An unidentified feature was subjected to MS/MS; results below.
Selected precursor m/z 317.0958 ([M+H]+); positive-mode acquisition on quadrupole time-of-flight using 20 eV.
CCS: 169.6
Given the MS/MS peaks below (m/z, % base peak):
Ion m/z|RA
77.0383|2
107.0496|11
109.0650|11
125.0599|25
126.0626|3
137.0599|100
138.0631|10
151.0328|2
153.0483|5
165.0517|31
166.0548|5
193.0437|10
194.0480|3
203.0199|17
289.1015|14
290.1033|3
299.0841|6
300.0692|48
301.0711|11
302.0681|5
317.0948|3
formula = C16H16N2O3S
groups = amide, methoxy, nitrile, benzene ring, thiophene
smiles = CCc1cc(C#N)c(NC(=O)COc2cccc(OC)c2)s1
